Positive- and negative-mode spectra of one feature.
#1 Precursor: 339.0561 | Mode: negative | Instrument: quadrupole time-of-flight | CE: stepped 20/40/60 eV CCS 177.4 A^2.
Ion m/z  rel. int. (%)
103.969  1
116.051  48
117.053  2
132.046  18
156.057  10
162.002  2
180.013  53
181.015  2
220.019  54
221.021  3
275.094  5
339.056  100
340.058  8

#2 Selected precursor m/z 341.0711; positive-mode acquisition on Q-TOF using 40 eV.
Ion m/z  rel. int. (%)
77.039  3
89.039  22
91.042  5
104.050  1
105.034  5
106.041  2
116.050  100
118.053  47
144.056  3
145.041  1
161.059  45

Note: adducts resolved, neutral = 340.0634 from 339.0561 as [M-H]-; 340.0638 from 341.0711 as [M+H]+.
Based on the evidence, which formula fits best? C16H12N4O3S. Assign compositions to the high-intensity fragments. from the [M+H]+ precursor, 144.056 C8H6N3+; 118.053 C7H6N2+; 116.050 C8H6N+; 89.039 C7H5+; 77.039 C6H5+. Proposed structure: Cc1cc(C#N)ccc1S(=O)(=O)Nc1nnc(-c2ccccc2)o1.
